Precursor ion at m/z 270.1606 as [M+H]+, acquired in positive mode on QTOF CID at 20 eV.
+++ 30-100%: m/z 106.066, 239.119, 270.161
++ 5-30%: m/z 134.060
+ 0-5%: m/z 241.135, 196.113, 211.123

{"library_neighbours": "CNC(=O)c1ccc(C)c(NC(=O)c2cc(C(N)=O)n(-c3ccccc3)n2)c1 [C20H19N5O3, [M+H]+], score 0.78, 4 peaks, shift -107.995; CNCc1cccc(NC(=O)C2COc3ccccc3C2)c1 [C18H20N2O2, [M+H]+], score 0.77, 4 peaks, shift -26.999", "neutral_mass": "269.1528", "formula": "C16H19N3O", "smiles": "C(NC)c1cccc(NC(=O)Cc2ccc(C)nc2)c1", "name": "N-{3-[(methylamino)methyl]phenyl}-2-(6-methylpyridin-3-yl)acetamide"}
